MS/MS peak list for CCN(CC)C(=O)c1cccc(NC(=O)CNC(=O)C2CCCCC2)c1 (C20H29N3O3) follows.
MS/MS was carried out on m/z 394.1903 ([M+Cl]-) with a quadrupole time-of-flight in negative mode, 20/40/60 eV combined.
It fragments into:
dominant (30-100%): m/z 191.1187 [C11H15N2O-],358.2125 [C20H28N3O3-]
intermediate (5-30%): m/z 166.0878 [C9H12NO2-],248.1408 [C13H18N3O2-]
